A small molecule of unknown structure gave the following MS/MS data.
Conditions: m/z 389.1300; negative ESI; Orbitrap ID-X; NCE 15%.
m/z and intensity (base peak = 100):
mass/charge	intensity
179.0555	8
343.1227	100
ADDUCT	[M+HCOO]-
FRAGMENTS	179.0555 C6H11O6-
FORMULA	C12H24O11
NP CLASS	Carbohydrates > Saccharides
SMILES	OCC1OC(OC(C(O)CO)C(O)C(O)CO)C(O)C(O)C1O
REPORTED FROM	Helianthus annuus
